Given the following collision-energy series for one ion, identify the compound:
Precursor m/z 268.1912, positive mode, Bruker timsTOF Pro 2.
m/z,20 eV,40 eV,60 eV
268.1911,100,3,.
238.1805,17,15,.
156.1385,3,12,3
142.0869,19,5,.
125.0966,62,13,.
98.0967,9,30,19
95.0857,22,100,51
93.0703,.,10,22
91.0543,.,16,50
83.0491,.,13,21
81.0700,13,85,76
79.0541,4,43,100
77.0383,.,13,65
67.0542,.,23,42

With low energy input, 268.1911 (C15H26NO3+) is the prominent product ion; with high energy input, 79.0541 (C6H7+) is.
Ionized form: [M+H]+
Determine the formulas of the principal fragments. 238.1805 C14H24NO2+; 156.1385 C9H18NO+; 142.0869 C7H12NO2+; 125.0966 C8H13O+; 98.0967 C6H12N+; 95.0857 C7H11+; 93.0703 C7H9+; 91.0543 C7H7+
Molecular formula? C15H25NO3
Identify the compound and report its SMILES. CC1(C)CN(C(=O)C2(C3CC3)CCOCC2)CC1O
